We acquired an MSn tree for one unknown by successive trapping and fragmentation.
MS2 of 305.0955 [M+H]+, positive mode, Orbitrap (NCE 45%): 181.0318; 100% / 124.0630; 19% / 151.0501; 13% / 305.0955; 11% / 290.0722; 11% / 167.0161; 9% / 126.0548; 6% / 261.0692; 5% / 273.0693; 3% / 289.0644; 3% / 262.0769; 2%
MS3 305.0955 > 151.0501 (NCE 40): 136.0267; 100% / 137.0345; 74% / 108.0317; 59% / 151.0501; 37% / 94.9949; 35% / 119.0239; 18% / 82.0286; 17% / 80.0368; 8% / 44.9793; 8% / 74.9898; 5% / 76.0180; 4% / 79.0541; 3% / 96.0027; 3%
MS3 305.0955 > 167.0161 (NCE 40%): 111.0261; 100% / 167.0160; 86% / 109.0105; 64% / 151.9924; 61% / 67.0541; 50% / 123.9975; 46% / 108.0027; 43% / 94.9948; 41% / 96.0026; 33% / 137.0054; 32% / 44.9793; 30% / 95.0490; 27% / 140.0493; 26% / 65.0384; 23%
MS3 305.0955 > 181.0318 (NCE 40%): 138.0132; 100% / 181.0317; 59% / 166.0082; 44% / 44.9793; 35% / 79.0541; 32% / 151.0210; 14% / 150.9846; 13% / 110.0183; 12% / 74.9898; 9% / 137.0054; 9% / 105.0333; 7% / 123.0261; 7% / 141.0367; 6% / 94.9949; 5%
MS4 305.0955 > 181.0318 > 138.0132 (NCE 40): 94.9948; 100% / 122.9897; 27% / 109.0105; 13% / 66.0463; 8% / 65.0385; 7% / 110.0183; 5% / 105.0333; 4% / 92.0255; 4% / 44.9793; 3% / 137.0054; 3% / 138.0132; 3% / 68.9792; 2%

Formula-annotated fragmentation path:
C15H17N2O3S+ -(C8H10OS)-> C7H7N2O2+
C15H17N2O3S+ -(C7H10N2O)-> C8H7O2S+
C15H17N2O3S+ -(C6H8N2O)-> C9H9O2S+ -(C2H3O)-> C7H6OS+
Which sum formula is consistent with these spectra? C15H16N2O3S. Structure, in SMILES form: COc1ccc(NC(=O)c2ccc(SC)cc2OC)cn1.
